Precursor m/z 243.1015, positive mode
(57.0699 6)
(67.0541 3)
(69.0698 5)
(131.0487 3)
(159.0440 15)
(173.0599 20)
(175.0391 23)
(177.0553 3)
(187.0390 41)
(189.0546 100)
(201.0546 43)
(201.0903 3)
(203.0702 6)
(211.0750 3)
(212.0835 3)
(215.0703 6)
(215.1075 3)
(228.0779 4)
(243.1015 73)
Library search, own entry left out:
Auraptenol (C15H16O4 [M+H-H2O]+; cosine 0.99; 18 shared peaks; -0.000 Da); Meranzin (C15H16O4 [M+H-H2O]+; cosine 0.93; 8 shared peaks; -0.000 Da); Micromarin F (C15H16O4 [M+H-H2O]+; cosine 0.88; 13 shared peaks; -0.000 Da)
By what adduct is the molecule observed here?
[M+H-2H2O]+
What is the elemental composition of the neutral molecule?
C15H18O5
Label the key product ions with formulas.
201.0546 C12H9O3+, 189.0546 C11H9O3+, 187.0390 C11H7O3+, 175.0391 C10H7O3+, 173.0599 C11H9O2+
What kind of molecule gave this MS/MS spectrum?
Coumarins and derivatives
How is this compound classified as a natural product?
Shikimates and Phenylpropanoids > Coumarins > Simple coumarins
SMILES:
COc1ccc2ccc(=O)oc2c1CC(O)C(C)(C)O
Name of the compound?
Meranzin
Dominant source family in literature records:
Rutaceae
Instrument:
Orbitrap ID-X
CE:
NCE 20
